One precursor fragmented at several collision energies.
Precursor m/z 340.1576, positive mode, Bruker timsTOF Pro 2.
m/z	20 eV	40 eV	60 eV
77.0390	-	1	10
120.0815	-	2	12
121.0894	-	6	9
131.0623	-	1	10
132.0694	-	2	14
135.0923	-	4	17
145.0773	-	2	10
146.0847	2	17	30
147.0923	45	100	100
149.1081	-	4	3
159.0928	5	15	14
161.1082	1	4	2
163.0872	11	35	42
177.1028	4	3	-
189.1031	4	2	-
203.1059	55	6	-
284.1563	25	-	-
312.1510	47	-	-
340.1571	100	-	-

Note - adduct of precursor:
[M+H]+
Annotated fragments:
163.0872 C9H11N2O+; 77.0390 C6H5+
Write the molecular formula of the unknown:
C18H18FN5O
Deduced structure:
Cc1cc(C)c(NC(=O)c2cn(Cc3cccc(F)c3)nn2)c(C)n1
Best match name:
1-[(3-fluorophenyl)methyl]-N-(2,4,6-trimethylpyridin-3-yl)-1H-1,2,3-triazole-4-carboxamide
